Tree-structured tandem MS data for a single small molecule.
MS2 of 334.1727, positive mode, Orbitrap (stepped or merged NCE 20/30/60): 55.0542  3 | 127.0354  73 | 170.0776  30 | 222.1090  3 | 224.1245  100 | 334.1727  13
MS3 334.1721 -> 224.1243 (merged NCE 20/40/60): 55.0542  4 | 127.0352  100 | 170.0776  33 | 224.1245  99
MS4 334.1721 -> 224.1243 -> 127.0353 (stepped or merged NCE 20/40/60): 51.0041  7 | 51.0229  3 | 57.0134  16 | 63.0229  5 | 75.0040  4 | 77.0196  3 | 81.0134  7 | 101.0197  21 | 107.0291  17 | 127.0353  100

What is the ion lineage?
C18H22F2N3O+ -(C5H6N2O)-> C13H16F2N+ -(C6H11N)-> C7H5F2+
Adduct	[M+H]+
Formula	C18H21F2N3O
Smiles	Cc1cnc(OCC2CCCN(Cc3cc(F)cc(F)c3)C2)nc1
